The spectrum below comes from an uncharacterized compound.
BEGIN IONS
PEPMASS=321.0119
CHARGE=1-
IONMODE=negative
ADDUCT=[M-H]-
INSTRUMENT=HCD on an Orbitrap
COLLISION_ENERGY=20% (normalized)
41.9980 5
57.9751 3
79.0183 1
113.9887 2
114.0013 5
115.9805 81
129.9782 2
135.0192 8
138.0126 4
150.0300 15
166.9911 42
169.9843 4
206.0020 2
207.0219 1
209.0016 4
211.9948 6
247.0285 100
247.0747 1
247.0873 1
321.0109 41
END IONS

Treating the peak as [M-H]- leaves a neutral of 321.0119 + 1.0073 = 322.0192 Da.
Neutral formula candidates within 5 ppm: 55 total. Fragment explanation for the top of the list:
C11H12ClFN2O4S +0.4 ppm, 92%
C12H10N4O3S2 -0.8 ppm, 99%
C7H13F2N2O6PS -2.6 ppm, 75%
C9H8F2N4O5S +2.6 ppm, 98%
Formula C12H10N4O3S2 matches the most product ion signal (-0.8 ppm, 10 rings plus double bonds).
Assign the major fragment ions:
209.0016 C8H5N2O3S-, loss of C4H4N2S
166.9911 C6H3N2O2S-, loss of C6H6N2OS
135.0192 C6H3N2O2-, loss of C6H6N2OS2
41.9980 CNO-, loss of C11H9N3O2S2; cyanate
Which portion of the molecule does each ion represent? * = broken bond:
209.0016 *C(=O)CSc1nnc(-c2ccco2)o1
166.9911 *Sc1nnc(-c2ccco2)o1
135.0192 *c1nnc(-c2ccco2)o1
Solution: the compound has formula C12H10N4O3S2 and SMILES Cc1csc(NC(=O)CSc2nnc(-c3ccco3)o2)n1.
